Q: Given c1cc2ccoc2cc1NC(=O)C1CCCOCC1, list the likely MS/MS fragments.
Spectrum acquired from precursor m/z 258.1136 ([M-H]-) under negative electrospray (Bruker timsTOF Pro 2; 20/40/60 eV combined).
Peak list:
- <5%: 103.0422
- 5-30%: 104.0508 125.0606 158.0255 228.1036
- >30%: 132.0458 258.1144
CCS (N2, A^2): 164.0
